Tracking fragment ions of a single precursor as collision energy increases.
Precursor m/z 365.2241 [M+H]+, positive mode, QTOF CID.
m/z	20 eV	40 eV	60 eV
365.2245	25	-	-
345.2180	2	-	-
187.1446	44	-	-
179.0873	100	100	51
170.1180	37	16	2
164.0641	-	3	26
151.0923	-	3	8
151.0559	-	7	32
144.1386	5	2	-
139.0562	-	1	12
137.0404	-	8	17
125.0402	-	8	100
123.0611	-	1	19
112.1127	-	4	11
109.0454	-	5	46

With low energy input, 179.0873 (C11H12FO+) is the prominent product ion; with high energy input, 125.0402 (C7H6FO+) is.
- Which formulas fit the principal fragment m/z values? 187.1446 C9H19N2O2+; 179.0873 C11H12FO+; 170.1180 C9H16NO2+; 164.0641 C10H9FO+; 151.0559 C9H8FO+; 139.0562 C8H8FO+; 137.0404 C8H6FO+; 125.0402 C7H6FO+
- What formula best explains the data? C20H29FN2O3
- Name: N-(7-fluoro-2,2-dimethyl-3,4-dihydro-2H-1-benzopyran-4-yl)-4-(methoxymethyl)-4-methylpiperidine-1-carboxamide
- Structure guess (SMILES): COCC1(C)CCN(C(=O)NC2CC(C)(C)Oc3cc(F)ccc32)CC1
